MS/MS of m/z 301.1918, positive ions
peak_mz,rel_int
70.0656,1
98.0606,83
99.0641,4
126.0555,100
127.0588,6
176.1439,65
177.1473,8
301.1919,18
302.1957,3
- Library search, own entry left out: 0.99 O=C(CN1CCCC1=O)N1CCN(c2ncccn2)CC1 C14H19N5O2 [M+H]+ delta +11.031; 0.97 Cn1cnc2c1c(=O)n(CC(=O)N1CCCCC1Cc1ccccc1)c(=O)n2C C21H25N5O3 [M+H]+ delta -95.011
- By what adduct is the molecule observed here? [M+H]+
- Candidate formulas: C10H26ClFN6O (+1.5 ppm), C9H26FN6O2P (+2.1 ppm), C18H24N2O2 (+2.5 ppm), C13H24F4N2O (+6.8 ppm), C11H21FN8O (+7.6 ppm); 17 CHNOPSFCl formulas within 10 ppm
- Which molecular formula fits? C18H24N2O2
- Give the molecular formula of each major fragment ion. 176.1439 C12H18N+; 126.0555 C6H8NO2+; 98.0606 C5H8NO+
- Substructures: amide, lactam, benzene ring
- Can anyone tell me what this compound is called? 1-{2-oxo-2-[5-(propan-2-yl)-1,2,3,4-tetrahydroisoquinolin-2-yl]ethyl}pyrrolidin-2-one
- Elucidated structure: CC(C)c1cccc2c1CCN(C(=O)CN1CCCC1=O)C2
- Instrument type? Bruker timsTOF Pro 2
- Energy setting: 20 eV
- Collision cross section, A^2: 178.7
